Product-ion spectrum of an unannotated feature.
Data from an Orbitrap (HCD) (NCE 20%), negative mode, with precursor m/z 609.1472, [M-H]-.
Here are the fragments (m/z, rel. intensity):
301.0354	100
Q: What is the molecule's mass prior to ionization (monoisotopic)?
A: 610.1534
Q: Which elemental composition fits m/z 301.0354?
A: C15H9O7-
Q: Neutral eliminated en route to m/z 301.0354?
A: C12H20O9
Q: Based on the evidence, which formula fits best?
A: C27H30O16
Q: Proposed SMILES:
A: C1(OC2C(O)C(C)OC(Oc3cc(O)c4c(=O)c(O)c(-c5ccc(O)cc5)oc4c3O)C2O)OC(CO)C(O)C(O)C1O
Q: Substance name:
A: Rhodiosin
Q: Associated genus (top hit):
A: Rhodiola
